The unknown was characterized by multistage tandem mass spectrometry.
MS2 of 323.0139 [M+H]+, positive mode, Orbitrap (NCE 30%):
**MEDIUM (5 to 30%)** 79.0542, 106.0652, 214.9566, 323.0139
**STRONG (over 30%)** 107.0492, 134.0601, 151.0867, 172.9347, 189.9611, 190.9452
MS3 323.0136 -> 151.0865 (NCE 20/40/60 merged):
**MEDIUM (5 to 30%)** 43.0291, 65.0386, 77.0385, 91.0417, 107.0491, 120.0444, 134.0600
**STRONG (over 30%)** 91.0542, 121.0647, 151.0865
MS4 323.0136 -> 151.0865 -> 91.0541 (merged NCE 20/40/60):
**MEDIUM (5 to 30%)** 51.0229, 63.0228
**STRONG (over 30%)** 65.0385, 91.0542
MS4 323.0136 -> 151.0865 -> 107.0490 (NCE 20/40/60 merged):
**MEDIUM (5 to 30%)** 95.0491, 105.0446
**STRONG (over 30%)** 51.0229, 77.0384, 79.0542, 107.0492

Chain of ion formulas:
C12H12BrN4O2+ -(C4HBrN2O)-> C8H11N2O+ -(CH4N2O)-> C7H7+
C12H12BrN4O2+ -(C4HBrN2O)-> C8H11N2O+ -(CH4N2)-> C7H7O+
MolecularFormula: C12H11BrN4O2
Structure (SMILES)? COc1ccccc1C=NNC(=O)c1[nH]ncc1Br
Putative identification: 4-bromo-N'-(2-methoxybenzylidene)-1H-pyrazole-5-carbohydrazide
